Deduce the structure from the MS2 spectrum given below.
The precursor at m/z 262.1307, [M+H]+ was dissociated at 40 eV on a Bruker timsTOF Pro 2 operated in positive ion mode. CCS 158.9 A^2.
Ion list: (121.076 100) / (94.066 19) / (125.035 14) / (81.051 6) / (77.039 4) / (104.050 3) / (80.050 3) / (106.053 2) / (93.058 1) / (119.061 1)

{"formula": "C12H15N5O2", "groups": "amide; imidazole; pyrazole", "smiles": "Cn1cc(C(=O)NC2CCCc3cn[nH]c32)[nH]c1=O"}
